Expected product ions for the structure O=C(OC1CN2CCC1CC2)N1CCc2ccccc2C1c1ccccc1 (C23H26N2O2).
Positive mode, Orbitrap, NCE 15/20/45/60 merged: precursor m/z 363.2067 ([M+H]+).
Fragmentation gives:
42.034	8	C2H4N+
55.054	7	C4H7+
56.049	10	C3H6N+
68.049	5	C4H6N+
79.054	6	C6H7+
81.070	22	C6H9+
82.065	65	C5H8N+
91.054	17	C7H7+
105.033	43
110.096	72	C7H12N+
115.054	53	C9H7+
130.065	5	C9H8N+
158.060	7	C10H8NO+
178.078	28	C14H10+
193.102	50	C15H13+
363.207	100	C23H27N2O2+
